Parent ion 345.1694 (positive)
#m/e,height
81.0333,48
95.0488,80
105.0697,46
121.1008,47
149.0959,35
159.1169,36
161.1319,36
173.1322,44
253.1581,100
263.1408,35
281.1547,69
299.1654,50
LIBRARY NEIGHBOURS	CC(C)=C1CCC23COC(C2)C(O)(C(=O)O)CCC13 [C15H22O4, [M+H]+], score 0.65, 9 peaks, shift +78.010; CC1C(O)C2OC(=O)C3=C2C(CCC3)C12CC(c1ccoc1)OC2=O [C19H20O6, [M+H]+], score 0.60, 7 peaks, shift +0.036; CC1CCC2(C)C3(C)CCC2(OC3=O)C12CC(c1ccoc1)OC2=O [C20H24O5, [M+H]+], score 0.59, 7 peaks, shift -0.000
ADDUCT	[M+H-H2O]+
NEUTRAL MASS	362.1729
FORMULA	C20H26O6
FRAGMENTS	253.1581 C18H21O+, 121.1008 C9H13+, 105.0697 C8H9+, 95.0488 C6H7O+, 81.0333 C5H5O+
CLASS	Terpene lactones
GROUPS	lactone; alcohol; furan
SMILES	CC1CC(O)C23COC(O)C2CCCC3C12CC(c1ccoc1)OC2=O
NAME	Teukotschyn
MAIN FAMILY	Lamiaceae
INSTRUMENT	Orbitrap ID-X
COLLISION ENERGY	NCE 30%
